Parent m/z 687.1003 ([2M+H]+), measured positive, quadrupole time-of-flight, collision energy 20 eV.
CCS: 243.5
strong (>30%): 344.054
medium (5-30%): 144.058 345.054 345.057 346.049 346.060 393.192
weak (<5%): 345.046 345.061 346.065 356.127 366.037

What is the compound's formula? C13H14FN3O3S2
